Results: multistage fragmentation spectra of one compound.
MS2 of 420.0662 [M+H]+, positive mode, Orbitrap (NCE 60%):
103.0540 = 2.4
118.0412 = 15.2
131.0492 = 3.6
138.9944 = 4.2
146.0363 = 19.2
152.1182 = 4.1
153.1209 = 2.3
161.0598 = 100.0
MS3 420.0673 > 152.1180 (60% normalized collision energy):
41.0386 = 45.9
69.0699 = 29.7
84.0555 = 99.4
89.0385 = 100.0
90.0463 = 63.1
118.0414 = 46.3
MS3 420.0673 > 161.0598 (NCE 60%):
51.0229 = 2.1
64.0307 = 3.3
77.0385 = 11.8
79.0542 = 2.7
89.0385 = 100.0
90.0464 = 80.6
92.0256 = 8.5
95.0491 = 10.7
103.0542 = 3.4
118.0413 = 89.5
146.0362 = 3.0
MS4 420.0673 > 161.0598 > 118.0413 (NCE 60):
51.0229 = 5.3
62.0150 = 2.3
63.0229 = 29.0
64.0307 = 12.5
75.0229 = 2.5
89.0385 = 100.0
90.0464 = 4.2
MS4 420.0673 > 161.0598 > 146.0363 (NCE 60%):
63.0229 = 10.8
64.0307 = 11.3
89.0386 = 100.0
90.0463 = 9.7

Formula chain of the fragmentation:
C20H19ClNO5S+ -(C10H10ClNO3S)-> C10H9O2+ -(C2H3O)-> C8H6O+
C20H19ClNO5S+ -(C10H10ClNO3S)-> C10H9O2+ -(CH3)-> C9H6O2+
1. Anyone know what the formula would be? C20H18ClNO5S
2. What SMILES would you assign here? COc1cccc2cc(CNC(=O)C3(S(=O)(=O)c4ccc(Cl)cc4)CC3)oc12
